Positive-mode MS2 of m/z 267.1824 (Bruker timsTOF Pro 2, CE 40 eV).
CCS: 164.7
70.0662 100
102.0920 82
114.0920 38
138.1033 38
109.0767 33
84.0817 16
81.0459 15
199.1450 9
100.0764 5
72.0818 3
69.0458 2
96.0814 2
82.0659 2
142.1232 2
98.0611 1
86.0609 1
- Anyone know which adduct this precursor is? [M+H]+
- Molecular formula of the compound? C13H22N4O2
- Which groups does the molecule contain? amide, secondary amine, morpholine, pyrazole
- Connectivity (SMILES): CC(Cn1cccn1)NCC(=O)N1CCOC(C)C1
